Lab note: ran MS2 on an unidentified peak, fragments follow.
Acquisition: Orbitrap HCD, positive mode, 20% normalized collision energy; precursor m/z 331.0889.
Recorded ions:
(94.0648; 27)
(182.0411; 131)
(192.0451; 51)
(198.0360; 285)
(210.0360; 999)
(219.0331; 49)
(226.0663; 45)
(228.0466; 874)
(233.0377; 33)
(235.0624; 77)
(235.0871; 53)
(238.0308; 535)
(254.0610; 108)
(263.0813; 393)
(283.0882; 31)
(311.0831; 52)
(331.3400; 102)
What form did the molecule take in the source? [M+H]+. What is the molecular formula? C17H12F2N2O3. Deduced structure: O=C(CN1C(=O)c2ccccc2C(F)(F)C1=O)Nc1ccccc1.
